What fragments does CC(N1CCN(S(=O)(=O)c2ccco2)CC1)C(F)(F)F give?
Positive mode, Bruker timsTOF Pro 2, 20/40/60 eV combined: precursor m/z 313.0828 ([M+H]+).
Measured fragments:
over 30%: 140.0688 [C5H9F3N+]	313.0836 [C11H16F3N2O3S+]	181.0955 [C7H12F3N2+]
5 to 30%: 113.1079 [C6H13N2+]	245.0573 [C7H12F3N2O2S+]	179.0796 [C7H10F3N2+]	138.0531 [C5H7F3N+]	162.0969
up to 5%: 120.0624 [C5H8F2N+]	98.0844	90.0719	249.1217
